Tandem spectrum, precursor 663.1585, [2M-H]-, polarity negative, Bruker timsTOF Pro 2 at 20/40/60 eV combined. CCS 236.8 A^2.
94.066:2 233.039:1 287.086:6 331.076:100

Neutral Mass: 332.0831
Formula: C16H16N2O4S
Fragments: 331.076 C16H15N2O4S-; 287.086 C15H15N2O2S-
Smiles: O=C(O)C1CC2CCC1N2S(=O)(=O)c1cnc2ccccc2c1
